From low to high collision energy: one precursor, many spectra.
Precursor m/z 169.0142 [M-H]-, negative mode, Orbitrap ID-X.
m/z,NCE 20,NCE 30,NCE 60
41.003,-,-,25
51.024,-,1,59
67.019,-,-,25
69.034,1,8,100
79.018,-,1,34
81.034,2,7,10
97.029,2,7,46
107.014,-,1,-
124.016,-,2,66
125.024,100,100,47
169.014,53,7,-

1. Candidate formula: C7H6O5
2. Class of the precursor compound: Benzene and substituted derivatives / Benzoic acids and derivatives
3. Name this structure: Gallic acid
4. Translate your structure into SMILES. c1(O)cc(C(=O)O)cc(O)c1O
